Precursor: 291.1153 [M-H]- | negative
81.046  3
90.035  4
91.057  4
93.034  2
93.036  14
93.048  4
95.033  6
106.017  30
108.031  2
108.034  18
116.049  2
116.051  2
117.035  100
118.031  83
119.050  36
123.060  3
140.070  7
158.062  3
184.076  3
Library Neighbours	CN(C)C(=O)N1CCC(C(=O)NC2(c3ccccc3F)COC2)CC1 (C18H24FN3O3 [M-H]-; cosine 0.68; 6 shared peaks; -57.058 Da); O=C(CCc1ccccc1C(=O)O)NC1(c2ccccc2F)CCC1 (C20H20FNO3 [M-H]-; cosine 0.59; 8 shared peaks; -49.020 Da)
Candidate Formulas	C15H17FN2O3 (+0.9 ppm), C13H19F3N2S (+1.6 ppm), C12H21ClF4O (+3.0 ppm), C13H22FO4P (-4.8 ppm), C13H17ClN6 (+7.7 ppm); 30 CHNOPSFCl formulas within 10 ppm
Formula	C15H17FN2O3
Smiles	CN1C(=O)CCC1C(=O)NC1(c2ccccc2F)COC1
Instrument	Bruker timsTOF Pro 2
Collision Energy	60 eV
Ccs	166.0
